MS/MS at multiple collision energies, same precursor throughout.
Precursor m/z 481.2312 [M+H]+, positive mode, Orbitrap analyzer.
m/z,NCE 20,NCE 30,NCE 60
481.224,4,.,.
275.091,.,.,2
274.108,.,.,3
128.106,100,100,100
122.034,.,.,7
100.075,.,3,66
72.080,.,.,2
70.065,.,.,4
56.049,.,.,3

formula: C23H28N8O4
smiles: COc1c(OCCCN2CCOCC2)ccc2c3n(c(=NC(=O)c4cnc(N)nc4)nc12)CCN3
name: Copanlisib
